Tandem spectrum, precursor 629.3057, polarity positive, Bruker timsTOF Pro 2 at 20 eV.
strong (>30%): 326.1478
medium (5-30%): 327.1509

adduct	[2M+Na]+
formula	C16H21N3O3
